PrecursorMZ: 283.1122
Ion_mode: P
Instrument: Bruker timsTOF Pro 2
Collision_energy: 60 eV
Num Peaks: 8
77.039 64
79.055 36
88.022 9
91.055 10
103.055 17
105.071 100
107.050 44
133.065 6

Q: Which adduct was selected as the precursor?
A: [M+H]+
Q: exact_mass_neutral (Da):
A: 282.1038
Q: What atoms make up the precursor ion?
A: C13H19N2O3S+
Q: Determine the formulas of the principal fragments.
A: 107.050 C7H7O+, 105.071 C8H9+, 77.039 C6H5+
Q: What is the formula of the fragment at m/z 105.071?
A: C8H9+
Q: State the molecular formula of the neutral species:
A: C13H18N2O3S
Q: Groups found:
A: amide; alcohol; secondary amine; thioether; benzene ring
Q: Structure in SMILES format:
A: O=C(NCc1ccccc1OCCO)C1CSCN1
